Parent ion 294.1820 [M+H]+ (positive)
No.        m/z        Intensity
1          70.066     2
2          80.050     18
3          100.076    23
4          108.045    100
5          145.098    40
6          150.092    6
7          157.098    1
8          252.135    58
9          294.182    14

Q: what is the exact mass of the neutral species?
293.1739
Possible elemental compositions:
C8H23N9OS (+0.3 ppm), C15H23N3O3 (+2.7 ppm), C13H28NO4P (-3.0 ppm), C8H20FN9O2 (+7.9 ppm), C12H27N3O3S (-8.8 ppm); 14 CHNOPSFCl formulas within 10 ppm
What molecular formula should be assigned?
C15H23N3O3
Formula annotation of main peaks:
252.135 C12H18N3O3+; 145.098 C6H13N2O2+; 108.045 C6H6NO+; 100.076 C5H10NO+; 80.050 C5H6N+
Diagnostic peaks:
100.076 = methylene-morpholinium
What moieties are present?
amide; tertiary amine; pyridine; morpholine
What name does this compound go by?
4-methyl-N-{[6-(propan-2-yloxy)pyridin-3-yl]methyl}morpholine-2-carboxamide
What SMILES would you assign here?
O(c1ccc(CNC(=O)C2CN(C)CCO2)cn1)C(C)C
Instrument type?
Bruker timsTOF Pro 2
Collision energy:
stepped 20/40/60 eV
CCS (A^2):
178.8
